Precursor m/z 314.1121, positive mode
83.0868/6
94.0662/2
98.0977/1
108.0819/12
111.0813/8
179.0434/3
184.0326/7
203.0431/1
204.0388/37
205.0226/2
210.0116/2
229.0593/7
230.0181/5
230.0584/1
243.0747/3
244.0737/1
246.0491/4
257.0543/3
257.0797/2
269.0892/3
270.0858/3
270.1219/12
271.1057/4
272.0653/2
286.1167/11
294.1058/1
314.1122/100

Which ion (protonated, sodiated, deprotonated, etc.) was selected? [M+H]+
Formula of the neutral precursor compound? C14H14F3N3O2
Elemental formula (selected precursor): C14H15F3N3O2+
Assign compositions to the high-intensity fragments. 286.1167 C13H15F3N3O+; 270.1219 C13H15F3N3+; 230.0181 C8H3F3N3O2+; 204.0388 C7H5F3N3O+; 83.0868 C6H11+
Identify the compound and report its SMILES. c1cc(-c2noc(CC(C)C3CC3)n2)c(=O)[nH]c1C(F)(F)F
Which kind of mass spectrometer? Bruker timsTOF Pro 2
CE: 20 eV
Collision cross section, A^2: 167.4
